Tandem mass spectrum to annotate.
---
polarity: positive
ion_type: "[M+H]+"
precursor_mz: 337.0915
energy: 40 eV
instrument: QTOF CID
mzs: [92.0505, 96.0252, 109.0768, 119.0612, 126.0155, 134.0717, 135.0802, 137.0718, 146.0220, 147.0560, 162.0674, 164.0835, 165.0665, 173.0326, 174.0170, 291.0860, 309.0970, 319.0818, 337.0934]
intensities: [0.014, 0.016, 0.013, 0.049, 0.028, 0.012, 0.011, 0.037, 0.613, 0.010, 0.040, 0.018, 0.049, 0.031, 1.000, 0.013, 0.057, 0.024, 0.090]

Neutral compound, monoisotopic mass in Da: 336.0834
Elemental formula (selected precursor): C15H12F3N4O2+
Fragment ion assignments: 309.0970 C14H12F3N4O+; 174.0170 C7H3F3NO+; 173.0326 C7H4F3N2+; 146.0220 C6H3F3N+
Deduce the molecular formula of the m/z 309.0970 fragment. C14H12F3N4O+
From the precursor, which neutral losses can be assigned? CO (carbon monoxide) to 309.0970
Give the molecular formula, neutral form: C15H11F3N4O2
rdbe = 11
Substructure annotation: amide, pyridine, furan, pyrazole, trifluoromethyl
Suggested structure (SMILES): Cn1nc(-c2ccco2)cc1NC(=O)c1ccc(C(F)(F)F)nc1
